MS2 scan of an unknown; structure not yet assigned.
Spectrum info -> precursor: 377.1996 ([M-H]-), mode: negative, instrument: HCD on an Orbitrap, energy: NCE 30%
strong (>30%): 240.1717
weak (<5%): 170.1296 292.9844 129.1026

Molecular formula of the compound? C19H27FN4O3. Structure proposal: c1cccc(F)c1NC(=O)N1CCCC(C(=O)NCCNC(=O)C(C)C)C1.
